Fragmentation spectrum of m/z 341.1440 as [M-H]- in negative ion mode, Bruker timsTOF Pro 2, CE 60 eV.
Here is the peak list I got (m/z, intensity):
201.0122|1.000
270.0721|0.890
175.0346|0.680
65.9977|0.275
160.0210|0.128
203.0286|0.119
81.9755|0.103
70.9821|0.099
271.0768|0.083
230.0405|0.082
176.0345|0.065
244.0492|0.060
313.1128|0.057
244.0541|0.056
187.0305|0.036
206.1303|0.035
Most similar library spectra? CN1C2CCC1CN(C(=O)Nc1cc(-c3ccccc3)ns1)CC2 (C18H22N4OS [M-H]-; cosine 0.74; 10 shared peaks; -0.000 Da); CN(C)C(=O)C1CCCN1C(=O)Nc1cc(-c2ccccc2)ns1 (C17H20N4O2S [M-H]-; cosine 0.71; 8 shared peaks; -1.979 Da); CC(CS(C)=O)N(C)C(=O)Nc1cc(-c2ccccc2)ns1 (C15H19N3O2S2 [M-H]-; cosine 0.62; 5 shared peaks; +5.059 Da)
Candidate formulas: C18H22N4OS (-0.5 ppm), C12H21F3N4O4 (-0.6 ppm), C15H20F2N4O3 (+2.7 ppm), C17H27ClN2OS (-5.8 ppm), C21H18N4O (+9.4 ppm); 52 CHNOPSFCl formulas within 10 ppm
Molecular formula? C18H22N4OS
Write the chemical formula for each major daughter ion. 270.0721 C14H12N3OS-; 201.0122 C10H5N2OS-; 175.0346 C9H7N2S-; 160.0210 C9H6NS-; 65.9977 C3NO-
Q: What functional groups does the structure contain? tertiary amine; urea; benzene ring; pyrrolidine
Any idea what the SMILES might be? O=C(Nc1cc(-c2ccccc2)ns1)N1CCC(N2CCCC2)C1
